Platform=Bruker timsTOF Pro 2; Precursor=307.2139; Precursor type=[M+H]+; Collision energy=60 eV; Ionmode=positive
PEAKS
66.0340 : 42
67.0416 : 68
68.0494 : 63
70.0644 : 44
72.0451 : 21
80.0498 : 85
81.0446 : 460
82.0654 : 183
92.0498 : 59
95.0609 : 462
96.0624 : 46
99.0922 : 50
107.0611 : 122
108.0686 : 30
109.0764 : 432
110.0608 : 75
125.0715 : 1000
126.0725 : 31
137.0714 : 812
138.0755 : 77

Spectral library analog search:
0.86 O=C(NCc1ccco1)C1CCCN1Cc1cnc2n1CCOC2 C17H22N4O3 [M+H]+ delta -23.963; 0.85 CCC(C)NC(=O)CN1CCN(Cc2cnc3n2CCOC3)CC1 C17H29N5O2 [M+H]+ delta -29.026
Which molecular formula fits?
C16H26N4O2
Fragment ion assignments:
137.0714 C7H9N2O+; 125.0715 C6H9N2O+; 109.0764 C6H9N2+; 107.0611 C6H7N2+; 95.0609 C5H7N2+; 82.0654 C5H8N+; 81.0446 C4H5N2+; 80.0498 C5H6N+
SMILES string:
C(c1cnc2n1CCOC2)N1CCN(C(=O)C(C)(C)C)CC1
